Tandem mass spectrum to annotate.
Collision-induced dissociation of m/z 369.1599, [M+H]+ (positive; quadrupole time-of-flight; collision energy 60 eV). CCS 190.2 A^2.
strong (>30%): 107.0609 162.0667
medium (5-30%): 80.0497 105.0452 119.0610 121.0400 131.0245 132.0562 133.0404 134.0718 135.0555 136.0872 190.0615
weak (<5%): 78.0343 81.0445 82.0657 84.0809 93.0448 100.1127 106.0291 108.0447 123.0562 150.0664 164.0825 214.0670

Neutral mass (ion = [M+H]+): 369.1599 - 1.0073 = 368.1526 Da.
80 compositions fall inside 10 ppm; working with C16H24N4O4S (+2.2 ppm; RDBE 7).
Taking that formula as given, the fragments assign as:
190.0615 C9H8N3O2+, loss of C7H17NO2S
162.0667 C8H8N3O+, loss of C8H17NO3S
134.0718 C7H8N3+, loss of C9H17NO4S
132.0562 C7H6N3+, loss of C9H19NO4S
107.0609 C6H7N2+, loss of C10H18N2O4S
105.0452 C6H5N2+, loss of C10H20N2O4S
80.0497 C5H6N+, loss of C11H19N3O4S
Structure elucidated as C=C(C)CN(CC)C(=O)Cn1cnc2c(c1=O)CCN(S(C)(=O)=O)C2; its formula is C16H24N4O4S.
